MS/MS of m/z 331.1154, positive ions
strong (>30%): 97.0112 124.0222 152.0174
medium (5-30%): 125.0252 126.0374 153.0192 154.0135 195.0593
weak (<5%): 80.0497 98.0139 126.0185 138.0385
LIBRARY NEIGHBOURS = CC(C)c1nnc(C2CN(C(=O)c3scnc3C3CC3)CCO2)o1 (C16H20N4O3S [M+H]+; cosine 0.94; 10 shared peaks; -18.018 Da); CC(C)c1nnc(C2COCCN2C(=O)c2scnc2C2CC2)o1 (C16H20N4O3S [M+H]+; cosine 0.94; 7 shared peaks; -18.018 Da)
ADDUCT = [M+H]+
FORMULA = C14H22N2O3S2
FRAGMENTS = 195.0593 C9H11N2OS+, 152.0174 C7H6NOS+, 126.0374 C6H8NS+, 124.0222 C6H6NS+, 80.0497 C5H6N+
GROUPS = amide; sulfone; thiazole
SMILES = CC(C)(C)N(CCS(C)(=O)=O)C(=O)c1scnc1C1CC1
NAME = N-tert-butyl-4-cyclopropyl-N-(2-methanesulfonylethyl)-1,3-thiazole-5-carboxamide
INSTRUMENT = Bruker timsTOF Pro 2
COLLISION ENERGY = 40 eV
CCS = 169.9
